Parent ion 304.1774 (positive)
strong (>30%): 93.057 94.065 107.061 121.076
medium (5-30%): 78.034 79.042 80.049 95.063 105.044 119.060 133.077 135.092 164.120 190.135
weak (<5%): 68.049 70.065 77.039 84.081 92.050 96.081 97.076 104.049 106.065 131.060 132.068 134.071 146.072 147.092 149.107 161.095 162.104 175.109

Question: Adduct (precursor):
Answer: [M+H]+
Question: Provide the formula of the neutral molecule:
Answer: C15H21N5O2
Question: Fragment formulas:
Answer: 190.135 C11H16N3+, 133.077 C8H9N2+, 121.076 C7H9N2+, 107.061 C6H7N2+, 94.065 C6H8N+, 93.057 C6H7N+, 80.049 C5H6N+, 79.042 C5H5N+
Question: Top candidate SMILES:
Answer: COCc1noc(C(C)N2CCN(c3ccncc3)CC2)n1
Question: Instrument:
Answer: Bruker timsTOF Pro 2
Question: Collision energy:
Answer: 60 eV
Question: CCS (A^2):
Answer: 173.8
